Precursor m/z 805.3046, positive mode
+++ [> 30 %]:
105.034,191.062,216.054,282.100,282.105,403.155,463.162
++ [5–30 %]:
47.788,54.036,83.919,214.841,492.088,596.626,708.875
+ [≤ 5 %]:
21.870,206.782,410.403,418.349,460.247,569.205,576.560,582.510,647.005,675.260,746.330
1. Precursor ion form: [2M+H]+
2. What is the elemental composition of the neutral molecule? C23H19FN4O2
3. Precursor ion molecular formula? C46H39F2N8O4+
4. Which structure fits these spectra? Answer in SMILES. O=C(NC1(c2noc(-c3cnc4c(F)cccc4c3)n2)CCCC1)c1ccccc1
5. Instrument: Bruker timsTOF Pro 2
6. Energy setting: 60 eV
7. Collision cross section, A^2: 259.7
